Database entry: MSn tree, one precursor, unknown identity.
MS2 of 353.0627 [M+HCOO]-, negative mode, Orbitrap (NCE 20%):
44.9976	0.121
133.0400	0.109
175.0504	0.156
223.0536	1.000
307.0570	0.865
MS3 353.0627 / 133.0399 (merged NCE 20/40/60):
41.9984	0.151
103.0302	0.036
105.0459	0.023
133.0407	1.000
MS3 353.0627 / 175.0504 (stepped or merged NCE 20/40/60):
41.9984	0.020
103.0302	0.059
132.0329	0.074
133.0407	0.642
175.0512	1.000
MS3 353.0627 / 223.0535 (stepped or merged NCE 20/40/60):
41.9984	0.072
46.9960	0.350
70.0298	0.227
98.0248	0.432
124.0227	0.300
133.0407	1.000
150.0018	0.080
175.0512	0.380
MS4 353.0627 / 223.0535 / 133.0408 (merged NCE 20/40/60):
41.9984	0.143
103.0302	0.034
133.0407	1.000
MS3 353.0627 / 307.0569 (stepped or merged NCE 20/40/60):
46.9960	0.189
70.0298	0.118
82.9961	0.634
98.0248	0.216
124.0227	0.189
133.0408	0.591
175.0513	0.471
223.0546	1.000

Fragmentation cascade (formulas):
C15H17N2O4S2-, minus C8H12O3S2 gives C7H5N2O-
C15H17N2O4S2-, minus C6H10O2S2 gives C9H7N2O2-
C15H17N2O4S2-, minus C5H6O2S gives C10H11N2O2S-, minus C3H6OS gives C7H5N2O-
C15H17N2O4S2-, minus CH2O2 gives C14H15N2O2S2-
Formula	C14H16N2O2S2
Smiles	CSc1ncccc1C(=O)NCC(C)(O)c1cccs1
